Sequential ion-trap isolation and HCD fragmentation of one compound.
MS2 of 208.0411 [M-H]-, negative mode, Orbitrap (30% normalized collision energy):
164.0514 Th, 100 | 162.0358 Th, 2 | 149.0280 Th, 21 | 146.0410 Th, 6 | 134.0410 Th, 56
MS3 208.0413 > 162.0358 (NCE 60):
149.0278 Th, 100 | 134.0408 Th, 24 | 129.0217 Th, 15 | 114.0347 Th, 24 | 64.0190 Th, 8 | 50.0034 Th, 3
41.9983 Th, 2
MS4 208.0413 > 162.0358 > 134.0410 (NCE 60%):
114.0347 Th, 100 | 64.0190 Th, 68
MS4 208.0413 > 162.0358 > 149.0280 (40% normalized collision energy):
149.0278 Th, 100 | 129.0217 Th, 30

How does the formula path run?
C10H7FNO3- -(CH2O2)-> C9H5FNO- -(CO)-> C8H5FN-
C10H7FNO3- -(CH2O2)-> C9H5FNO- -(CH)-> C8H4FNO-
{"formula": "C10H8FNO3", "smiles": "O=C(O)CN1C(=O)Cc2cc(F)ccc21"}
